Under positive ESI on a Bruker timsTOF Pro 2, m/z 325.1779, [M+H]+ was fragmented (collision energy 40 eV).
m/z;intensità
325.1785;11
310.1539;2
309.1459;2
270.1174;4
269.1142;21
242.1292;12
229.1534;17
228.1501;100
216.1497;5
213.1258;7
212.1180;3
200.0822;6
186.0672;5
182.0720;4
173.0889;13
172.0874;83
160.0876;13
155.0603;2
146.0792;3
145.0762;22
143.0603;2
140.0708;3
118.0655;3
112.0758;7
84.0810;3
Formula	C17H20N6O
Name	N-(3-tert-butyl-1-phenyl-1H-pyrazol-5-yl)-2-(1H-1,2,4-triazol-1-yl)acetamide
Smiles	CC(C)(C)c1cc(NC(=O)Cn2cncn2)n(-c2ccccc2)n1
